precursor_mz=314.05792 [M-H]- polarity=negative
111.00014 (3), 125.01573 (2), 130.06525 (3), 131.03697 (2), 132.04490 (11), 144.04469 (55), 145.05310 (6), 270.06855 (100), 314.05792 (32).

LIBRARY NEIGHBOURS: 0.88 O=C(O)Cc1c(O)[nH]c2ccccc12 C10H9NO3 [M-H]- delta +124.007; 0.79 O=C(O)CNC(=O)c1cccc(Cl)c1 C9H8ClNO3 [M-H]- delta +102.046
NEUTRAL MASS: 315.0662
CANDIDATE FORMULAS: C12H14ClF4NO2 (+0.9 ppm), C7H12ClF2N7O3 (-2.0 ppm), C8H15F5NO4P (-2.2 ppm), C17H14ClNO3 (-3.3 ppm), C10H13F4N3O2S (-4.0 ppm); 32 CHNOPSFCl formulas within 5 ppm
FORMULA: C17H14ClNO3
NEUTRAL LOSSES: CO2 (carbon dioxide) to 270.06855
SMILES: O=C(O)CN1C(=O)C(Cc2ccc(Cl)cc2)c2ccccc21
INSTRUMENT: Orbitrap ID-X
COLLISION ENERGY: NCE 20/30/60 merged
